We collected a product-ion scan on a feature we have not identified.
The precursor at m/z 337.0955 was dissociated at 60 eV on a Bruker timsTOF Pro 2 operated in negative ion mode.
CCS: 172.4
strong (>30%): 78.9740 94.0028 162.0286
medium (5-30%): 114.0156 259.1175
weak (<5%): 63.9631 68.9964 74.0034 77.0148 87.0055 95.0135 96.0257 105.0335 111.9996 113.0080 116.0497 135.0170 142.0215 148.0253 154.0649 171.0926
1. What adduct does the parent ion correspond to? [M-H]-
2. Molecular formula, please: C12H17F3N4O2S
3. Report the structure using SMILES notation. CS(=O)(=O)NC1CCCC1CNc1ccc(C(F)(F)F)nn1
